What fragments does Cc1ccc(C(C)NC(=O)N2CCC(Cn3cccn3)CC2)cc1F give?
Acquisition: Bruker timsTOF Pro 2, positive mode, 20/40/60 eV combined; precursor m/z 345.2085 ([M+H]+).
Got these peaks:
192.1142 / 100% = C10H14N3O+, 137.0770 / 35% = C9H10F+, 209.1407 / 35% = C10H17N4O+, 98.0974 / 13% = C6H12N+, 115.0550 / 10%, 117.0706 / 7%, 81.0708 / 5% = C6H9+, 91.0552 / 4%, 79.0553 / 3%, 124.0766 / 3% = C7H10NO+, 81.0457 / 3%, 345.2092 / 2% = C19H26FN4O+
